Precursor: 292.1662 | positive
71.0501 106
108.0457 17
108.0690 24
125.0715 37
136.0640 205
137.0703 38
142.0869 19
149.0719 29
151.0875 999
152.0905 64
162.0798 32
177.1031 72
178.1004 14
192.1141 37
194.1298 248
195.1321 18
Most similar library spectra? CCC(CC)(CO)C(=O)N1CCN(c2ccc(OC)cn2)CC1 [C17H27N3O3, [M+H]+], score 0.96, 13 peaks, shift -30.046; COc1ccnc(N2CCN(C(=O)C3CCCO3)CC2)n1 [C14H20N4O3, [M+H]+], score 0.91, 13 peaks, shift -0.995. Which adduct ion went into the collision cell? [M+H]+. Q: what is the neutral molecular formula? C15H21N3O3. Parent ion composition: C15H22N3O3+. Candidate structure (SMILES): COc1ccc(N2CCN(C(=O)C3CCCO3)CC2)nc1. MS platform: Bruker timsTOF Pro 2. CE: 40 eV. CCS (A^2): 162.6.
